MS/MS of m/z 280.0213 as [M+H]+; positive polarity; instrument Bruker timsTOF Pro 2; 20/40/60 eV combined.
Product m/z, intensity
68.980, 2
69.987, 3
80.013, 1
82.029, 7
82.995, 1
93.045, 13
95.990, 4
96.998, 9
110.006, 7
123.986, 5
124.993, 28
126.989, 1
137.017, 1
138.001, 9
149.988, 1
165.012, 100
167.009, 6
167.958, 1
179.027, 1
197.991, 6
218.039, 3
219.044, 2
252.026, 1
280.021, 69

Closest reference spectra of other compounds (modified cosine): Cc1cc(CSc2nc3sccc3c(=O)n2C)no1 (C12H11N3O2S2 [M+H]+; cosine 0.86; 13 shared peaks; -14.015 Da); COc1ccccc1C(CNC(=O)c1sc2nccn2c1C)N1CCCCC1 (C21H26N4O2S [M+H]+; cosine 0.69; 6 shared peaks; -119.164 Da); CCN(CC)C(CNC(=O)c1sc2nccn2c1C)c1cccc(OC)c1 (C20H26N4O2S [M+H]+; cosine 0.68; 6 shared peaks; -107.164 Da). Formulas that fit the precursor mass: C11H9N3O2S2 (+1.5 ppm), C8H5ClF3N5O (+2.0 ppm), C8H2FN7O4 (-4.3 ppm), C9F3N7O (+8.5 ppm); 49 CHNOPSFCl formulas within 10 ppm. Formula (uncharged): C11H9N3O2S2. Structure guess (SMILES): Cn1c(SCc2ccon2)nc2sccc2c1=O.
